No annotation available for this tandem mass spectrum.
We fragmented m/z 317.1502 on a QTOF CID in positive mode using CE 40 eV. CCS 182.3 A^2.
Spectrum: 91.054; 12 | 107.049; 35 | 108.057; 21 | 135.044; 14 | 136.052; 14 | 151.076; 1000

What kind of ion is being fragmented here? [M+H]+
Formula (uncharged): C17H20N2O4
SMILES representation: CCOC(=O)c1ccc(NCc2ccc(OC)c(OC)c2)cn1
